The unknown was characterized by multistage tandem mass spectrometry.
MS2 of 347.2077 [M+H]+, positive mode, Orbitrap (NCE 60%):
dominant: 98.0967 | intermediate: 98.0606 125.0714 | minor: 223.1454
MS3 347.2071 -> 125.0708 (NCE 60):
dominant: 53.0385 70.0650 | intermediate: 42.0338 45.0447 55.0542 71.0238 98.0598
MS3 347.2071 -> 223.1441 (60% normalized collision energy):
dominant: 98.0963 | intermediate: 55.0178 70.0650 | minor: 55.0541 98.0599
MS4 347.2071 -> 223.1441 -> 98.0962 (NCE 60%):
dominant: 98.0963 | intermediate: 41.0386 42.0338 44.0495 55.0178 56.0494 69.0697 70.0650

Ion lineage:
C18H27N4O3+ -(C12H18N2O2)-> C6H9N2O+
C18H27N4O3+ -(C6H8N2O)-> C12H19N2O2+ -(C6H7NO2)-> C6H12N+
1. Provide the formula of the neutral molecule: C18H26N4O3
2. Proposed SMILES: Cc1ncnc(OCC2CCN(C(=O)C3CCC(=O)NC3)CC2)c1C
